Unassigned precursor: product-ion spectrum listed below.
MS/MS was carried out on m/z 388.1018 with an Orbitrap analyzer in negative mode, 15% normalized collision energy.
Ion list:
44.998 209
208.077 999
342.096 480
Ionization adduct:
[M+HCOO]-
Determine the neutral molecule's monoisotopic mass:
343.1042
Elemental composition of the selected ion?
C20H19FNO4S-
Neutral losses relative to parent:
CH2O2 (formic acid from the adduct) to 342.096
What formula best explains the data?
C19H18FNO2S
Candidate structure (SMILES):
c12ccccc1cc(C(C)(O)CNC(=O)Cc1ccc(F)cc1)s2
